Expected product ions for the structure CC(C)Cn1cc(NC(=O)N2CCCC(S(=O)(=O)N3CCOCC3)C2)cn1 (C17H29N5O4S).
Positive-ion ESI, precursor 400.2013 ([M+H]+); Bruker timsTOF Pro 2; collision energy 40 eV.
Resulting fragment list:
84.0812 76 C5H10N+
88.0763 3 C4H10NO+
100.0763 2 C5H10NO+
110.0353 70 C4H4N3O+
112.0762 5 C6H10NO+
114.0554 12
166.0978 100 C8H12N3O+
169.1338 2
193.1091 6 C9H13N4O+
197.1287 34
249.1712 9 C13H21N4O+
313.1334 3 C13H21N4O3S+
CCS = 197.9
